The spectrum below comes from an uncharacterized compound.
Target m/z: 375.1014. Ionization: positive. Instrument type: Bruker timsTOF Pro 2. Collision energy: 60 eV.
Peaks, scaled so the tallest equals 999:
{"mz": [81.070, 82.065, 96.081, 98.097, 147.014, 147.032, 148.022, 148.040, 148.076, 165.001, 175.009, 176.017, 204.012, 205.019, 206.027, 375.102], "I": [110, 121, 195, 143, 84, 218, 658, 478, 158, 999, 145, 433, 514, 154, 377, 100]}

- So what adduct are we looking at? [M+H]+
- Composition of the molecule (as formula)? C18H18N2O5S
- SMILES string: CC1(C(=O)O)CCN(C(=O)c2cnc(-c3ccc4c(c3)OCO4)s2)CC1
